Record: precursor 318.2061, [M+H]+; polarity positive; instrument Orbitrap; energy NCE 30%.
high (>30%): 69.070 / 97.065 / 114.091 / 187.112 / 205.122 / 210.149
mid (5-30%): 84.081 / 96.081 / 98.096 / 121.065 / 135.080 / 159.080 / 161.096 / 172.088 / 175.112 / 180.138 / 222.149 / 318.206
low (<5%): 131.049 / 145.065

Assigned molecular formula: C19H27NO3
2D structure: COc1ccccc1C1(CNC(=O)C2CCCC2)CCOCC1
